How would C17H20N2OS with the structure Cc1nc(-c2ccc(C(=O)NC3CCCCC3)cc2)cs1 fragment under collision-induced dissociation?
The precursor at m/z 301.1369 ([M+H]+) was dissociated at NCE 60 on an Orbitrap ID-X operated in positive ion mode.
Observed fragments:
{"ions": [[62.018, 5], [79.054, 13], [91.054, 17], [103.054, 9], [105.069, 100], [112.112, 5], [169.043, 24], [197.074, 6]]}
